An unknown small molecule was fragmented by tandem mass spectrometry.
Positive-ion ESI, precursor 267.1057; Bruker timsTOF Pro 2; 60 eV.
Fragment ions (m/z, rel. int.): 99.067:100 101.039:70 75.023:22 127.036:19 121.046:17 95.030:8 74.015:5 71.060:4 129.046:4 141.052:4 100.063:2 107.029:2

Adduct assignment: [M+H]+
MolecularFormula: C12H12F2N4O
Please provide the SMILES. Cn1cnnc1NC(=O)CCc1cc(F)ccc1F
